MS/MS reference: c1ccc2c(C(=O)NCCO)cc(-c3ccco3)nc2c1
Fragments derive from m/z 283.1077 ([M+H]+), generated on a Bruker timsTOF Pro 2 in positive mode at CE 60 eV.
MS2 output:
m/z 128.0506 / 8 (C9H6N+), 139.0555 / 12, 140.0571 / 15, 154.0662 / 4, 166.0661 / 45 (C12H8N+), 167.0739 / 100 (C12H9N+), 180.0819 / 4 (C13H10N+), 195.0689 / 18 (C13H9NO+).
